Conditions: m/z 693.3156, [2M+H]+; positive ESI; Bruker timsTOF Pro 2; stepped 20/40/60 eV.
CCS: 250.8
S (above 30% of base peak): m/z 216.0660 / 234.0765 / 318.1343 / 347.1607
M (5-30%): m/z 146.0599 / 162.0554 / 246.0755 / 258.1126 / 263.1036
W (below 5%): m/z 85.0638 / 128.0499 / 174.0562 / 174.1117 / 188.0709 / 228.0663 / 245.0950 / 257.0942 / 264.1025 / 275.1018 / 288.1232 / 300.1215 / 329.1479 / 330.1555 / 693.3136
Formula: C18H22N2O5
Precursor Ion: C36H45N4O10+
Rdbe: 9
Smiles: C(CN(C(=O)C1CNC(=O)c2ccccc21)C1CCOCC1)C(=O)O
Name: 3-[N-(oxan-4-yl)-1-(1-oxo-1,2,3,4-tetrahydroisoquinolin-4-yl)formamido]propanoic acid
